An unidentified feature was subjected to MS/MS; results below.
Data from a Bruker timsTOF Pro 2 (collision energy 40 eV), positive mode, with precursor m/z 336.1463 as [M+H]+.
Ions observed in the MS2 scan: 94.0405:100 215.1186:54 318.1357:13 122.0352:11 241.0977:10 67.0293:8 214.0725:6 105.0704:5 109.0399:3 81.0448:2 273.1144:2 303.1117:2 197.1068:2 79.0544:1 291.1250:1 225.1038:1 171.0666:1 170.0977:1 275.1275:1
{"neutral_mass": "335.1382", "precursor_ion": "C18H18N5O2+", "fragments": "318.1357 C18H16N5O+; 215.1186 C13H15N2O+; 94.0405 C4H4N3+", "neutral_losses": "H2O (water) to 318.1357", "formula": "C18H17N5O2", "rdbe": "13", "groups": "amide, aniline nitrogen, benzene ring, pyridine", "smiles": "Cc1cccc(Oc2ncccc2NC(=O)c2nccnc2N)c1C"}
